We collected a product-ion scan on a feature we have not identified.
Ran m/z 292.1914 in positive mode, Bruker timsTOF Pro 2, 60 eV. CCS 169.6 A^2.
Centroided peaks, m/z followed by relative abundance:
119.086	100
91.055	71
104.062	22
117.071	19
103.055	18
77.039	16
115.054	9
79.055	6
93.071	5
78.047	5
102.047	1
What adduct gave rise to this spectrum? [M+H]+
Which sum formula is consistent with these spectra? C17H25NO3
Suggested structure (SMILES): COC(=O)C(O)C1CCN(Cc2ccc(C)c(C)c2)CC1
